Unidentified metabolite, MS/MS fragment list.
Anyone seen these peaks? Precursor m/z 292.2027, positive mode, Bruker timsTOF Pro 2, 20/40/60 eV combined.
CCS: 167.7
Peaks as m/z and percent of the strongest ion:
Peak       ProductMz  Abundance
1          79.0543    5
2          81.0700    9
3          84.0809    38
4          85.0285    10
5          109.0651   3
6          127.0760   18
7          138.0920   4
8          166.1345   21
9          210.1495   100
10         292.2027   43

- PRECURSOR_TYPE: [M+H]+
- What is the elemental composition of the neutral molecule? C16H25N3O2
- Structural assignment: Cc1cnn(CC2CCCN2C(=O)CCC2CCCO2)c1
